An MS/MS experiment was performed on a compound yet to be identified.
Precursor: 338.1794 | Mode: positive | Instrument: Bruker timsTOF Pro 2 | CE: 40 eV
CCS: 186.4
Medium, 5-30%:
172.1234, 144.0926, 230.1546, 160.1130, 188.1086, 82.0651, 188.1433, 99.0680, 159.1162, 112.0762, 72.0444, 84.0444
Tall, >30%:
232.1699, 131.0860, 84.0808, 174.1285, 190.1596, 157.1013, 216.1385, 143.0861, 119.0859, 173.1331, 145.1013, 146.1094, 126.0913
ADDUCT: [M+H]+
FORMULA: C18H27NO3S
SMILES: c1cc(C)cc(C2CCN(C(=O)CS(=O)(=O)C(C)C)CC2)c1C
NAME: 1-[4-(2,5-dimethylphenyl)piperidin-1-yl]-2-(propane-2-sulfonyl)ethan-1-one
